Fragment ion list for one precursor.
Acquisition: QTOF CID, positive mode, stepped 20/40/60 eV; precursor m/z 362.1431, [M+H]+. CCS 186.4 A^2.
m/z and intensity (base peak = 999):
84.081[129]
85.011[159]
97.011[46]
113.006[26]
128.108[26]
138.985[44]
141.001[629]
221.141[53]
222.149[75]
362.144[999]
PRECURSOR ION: C19H24NO4S+
FORMULA: C19H23NO4S
RDBE: 9
SMILES: CC1(C)CN(Cc2ccsc2C(=O)O)CC(COc2ccccc2)O1
